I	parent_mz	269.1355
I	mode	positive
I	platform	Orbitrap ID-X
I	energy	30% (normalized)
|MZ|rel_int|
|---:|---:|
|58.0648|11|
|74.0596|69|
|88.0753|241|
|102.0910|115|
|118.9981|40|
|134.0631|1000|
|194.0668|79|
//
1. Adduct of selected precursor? [M+H]+
2. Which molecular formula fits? C10H24N2O2S2
3. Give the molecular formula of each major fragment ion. 194.0668 C7H16NOS2+; 134.0631 C5H12NOS+; 102.0910 C5H12NO+; 88.0753 C4H10NO+; 74.0596 C3H8NO+
4. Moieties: alcohol; tertiary amine
5. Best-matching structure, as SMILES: CN(CCO)CCSSCCN(C)CCO
